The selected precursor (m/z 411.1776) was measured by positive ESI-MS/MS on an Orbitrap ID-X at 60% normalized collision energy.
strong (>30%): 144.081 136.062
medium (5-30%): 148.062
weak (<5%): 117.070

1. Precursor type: [M+H]+
2. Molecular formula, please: C20H22N6O4
3. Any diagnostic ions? 136.062 = protonated adenine
4. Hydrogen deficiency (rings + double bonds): 13
5. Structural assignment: OCC1OC(n2cnc3c(NCCc4c[nH]c5ccccc45)ncnc32)C(O)C1O
6. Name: A2AR-agonist-1
